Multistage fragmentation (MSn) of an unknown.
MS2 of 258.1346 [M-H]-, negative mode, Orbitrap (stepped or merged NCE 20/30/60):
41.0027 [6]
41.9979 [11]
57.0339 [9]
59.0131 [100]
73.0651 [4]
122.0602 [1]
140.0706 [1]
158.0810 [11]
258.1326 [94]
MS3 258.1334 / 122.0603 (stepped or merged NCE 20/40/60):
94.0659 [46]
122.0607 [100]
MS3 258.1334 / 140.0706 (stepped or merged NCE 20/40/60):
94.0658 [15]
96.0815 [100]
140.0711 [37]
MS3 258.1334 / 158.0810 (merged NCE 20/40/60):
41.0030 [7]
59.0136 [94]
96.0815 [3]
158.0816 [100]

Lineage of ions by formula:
C12H20NO5-, minus C5H12O4 gives C7H8NO-
C12H20NO5-, minus C5H10O3 gives C7H10NO2-
{"formula": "C12H21NO5", "smiles": "CC(C)(C)OC(=O)N1CCC(O)(CC(=O)O)CC1"}
